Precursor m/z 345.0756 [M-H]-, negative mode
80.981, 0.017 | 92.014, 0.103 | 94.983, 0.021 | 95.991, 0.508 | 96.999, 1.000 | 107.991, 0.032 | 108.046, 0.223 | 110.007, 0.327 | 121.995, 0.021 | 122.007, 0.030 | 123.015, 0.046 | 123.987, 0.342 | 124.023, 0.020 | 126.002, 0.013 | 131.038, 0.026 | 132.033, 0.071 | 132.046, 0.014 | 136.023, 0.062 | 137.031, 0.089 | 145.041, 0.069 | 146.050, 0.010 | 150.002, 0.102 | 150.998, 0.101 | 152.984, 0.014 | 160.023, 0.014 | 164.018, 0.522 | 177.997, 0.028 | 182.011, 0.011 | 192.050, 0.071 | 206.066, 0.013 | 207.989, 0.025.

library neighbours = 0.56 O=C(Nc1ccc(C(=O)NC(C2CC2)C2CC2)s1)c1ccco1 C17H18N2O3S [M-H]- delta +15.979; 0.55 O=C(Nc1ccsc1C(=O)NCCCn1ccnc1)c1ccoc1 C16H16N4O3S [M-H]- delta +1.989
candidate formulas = C17H18N2O2S2 (+5.5 ppm), C14H19F5S2 (-5.7 ppm), C22H18S2 (-6.1 ppm), C12H10F4N6O2 (+7.9 ppm); 107 CHNOPSFCl formulas within 10 ppm
formula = C17H18N2O2S2
smiles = O=C(c1ccc(NC(=O)C2CC2)s1)N(Cc1ccsc1)C1CC1
name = 5-cyclopropaneamido-N-cyclopropyl-N-[(thiophen-3-yl)methyl]thiophene-2-carboxamide
instrument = Bruker timsTOF Pro 2
collision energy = 60 eV
ccs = 187.8
